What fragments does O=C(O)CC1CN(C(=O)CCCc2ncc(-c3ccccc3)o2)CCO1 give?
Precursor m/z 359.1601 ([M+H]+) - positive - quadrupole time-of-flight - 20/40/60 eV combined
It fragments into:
strong (>30%): 105.034 214.087
medium (5-30%): 77.039 129.070 186.092 359.161
weak (<5%): 91.055 103.055 115.055 130.068 143.074 158.097
